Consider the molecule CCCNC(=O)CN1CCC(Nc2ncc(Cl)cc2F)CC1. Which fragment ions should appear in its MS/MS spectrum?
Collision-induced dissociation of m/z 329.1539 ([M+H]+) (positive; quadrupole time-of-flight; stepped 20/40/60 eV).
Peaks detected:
[329.155, 100],
[242.086, 20],
[199.044, 69],
[184.020, 3],
[183.150, 73],
[147.012, 7],
[129.986, 3],
[129.103, 11],
[124.076, 6],
[96.081, 62],
[84.081, 4],
[72.081, 9]
